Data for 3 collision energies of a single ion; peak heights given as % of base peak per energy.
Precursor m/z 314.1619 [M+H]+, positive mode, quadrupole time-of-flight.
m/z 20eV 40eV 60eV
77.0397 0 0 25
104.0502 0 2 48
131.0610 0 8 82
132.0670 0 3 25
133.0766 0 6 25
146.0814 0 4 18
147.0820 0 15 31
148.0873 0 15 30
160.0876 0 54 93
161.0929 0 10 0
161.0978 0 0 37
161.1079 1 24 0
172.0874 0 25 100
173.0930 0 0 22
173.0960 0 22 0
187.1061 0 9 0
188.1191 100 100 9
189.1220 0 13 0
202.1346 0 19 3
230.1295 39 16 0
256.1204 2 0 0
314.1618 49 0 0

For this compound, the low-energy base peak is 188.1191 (C11H14N3+) and the high-energy base peak is 172.0874 (C10H10N3+).
{"fragments": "230.1295 C13H16N3O+, 202.1346 C12H16N3+, 188.1191 C11H14N3+, 172.0874 C10H10N3+, 161.1079 C10H13N2+, 160.0876 C9H10N3+, 148.0873 C8H10N3+, 133.0766 C8H9N2+", "formula": "C16H19N5O2", "smiles": "Cc1cc(C)c(C#N)c(N2CC(C)OC(c3nnc(C)o3)C2)n1"}
